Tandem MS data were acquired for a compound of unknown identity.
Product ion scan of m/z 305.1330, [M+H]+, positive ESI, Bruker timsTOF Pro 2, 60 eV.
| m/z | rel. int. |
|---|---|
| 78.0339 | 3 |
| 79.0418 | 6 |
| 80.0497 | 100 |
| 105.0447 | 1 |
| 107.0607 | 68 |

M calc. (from [M+H]+): 305.1330 - 1.0073 = 304.1257 Da
With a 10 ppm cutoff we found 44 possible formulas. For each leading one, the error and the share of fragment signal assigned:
C9H20N8S2 +1.6 ppm, 100%
C14H14F2N6 +3.0 ppm, 100%
C16H20N2O2S +3.9 ppm, 100%
C16H20N2O2S or C9H20N8S2? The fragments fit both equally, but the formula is C16H20N2O2S (+3.9 ppm, RDBE 8).
Annotated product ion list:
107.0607 C6H7N2+, loss of C10H14O2S
80.0497 C5H6N+, loss of C11H15NO2S
79.0418 C5H5N+, loss of C11H16NO2S
78.0339 C5H4N+, loss of C11H17NO2S
Each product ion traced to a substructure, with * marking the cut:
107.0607 *NCc1ccncc1
80.0497 *c1ccncc1
79.0418 *c1ccncc1
78.0339 *c1ccncc1
Annotated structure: 4-(butan-2-yl)-N-[(pyridin-4-yl)methyl]benzene-1-sulfonamide (C16H20N2O2S), CCC(C)c1ccc(S(=O)(=O)NCc2ccncc2)cc1
